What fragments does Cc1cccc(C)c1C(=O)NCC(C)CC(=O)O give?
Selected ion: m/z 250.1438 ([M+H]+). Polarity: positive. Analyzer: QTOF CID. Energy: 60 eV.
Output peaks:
strong (>30%): 77.039 [C6H5+] 79.055 103.055 [C8H7+] 105.071 [C8H9+]
weak (<5%): 133.064 [C9H9O+]
